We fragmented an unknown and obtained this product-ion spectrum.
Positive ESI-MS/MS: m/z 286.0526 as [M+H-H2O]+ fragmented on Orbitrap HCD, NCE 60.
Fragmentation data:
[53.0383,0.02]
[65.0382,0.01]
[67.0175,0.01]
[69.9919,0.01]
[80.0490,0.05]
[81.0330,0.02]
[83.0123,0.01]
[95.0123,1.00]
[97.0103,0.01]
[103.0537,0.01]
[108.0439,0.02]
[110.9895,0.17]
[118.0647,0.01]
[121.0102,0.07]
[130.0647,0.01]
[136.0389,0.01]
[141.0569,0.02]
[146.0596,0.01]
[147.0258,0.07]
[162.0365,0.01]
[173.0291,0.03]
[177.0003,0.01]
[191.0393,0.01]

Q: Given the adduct [M+H-H2O]+, what is the neutral mass? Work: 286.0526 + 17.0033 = 303.0559 Da.
For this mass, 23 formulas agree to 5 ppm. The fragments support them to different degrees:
C9H14N5O3PS +1.3 ppm, 100%
C15H13NO4S -2.1 ppm, 100%
C8H10FN7O3S +3.0 ppm, 98%
C7H15ClFN5O3S -3.1 ppm, 94%
C8H19ClN3O3PS -4.7 ppm, 94%
Rather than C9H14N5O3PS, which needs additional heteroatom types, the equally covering C15H13NO4S is selected (-2.1 ppm, RDBE 10).
Annotated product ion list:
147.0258 C9H7S+, loss of C6H5NO3
121.0102 C7H5S+, loss of C8H7NO3
95.0123 C5H3O2+, loss of C10H9NOS
80.0490 C5H6N+, loss of C10H6O3S
Fragments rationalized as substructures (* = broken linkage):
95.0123 *C(=O)c1ccco1
Conclusion: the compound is O=C(NCC(O)c1ccc(-c2cccs2)o1)c1ccco1, formula C15H13NO4S.
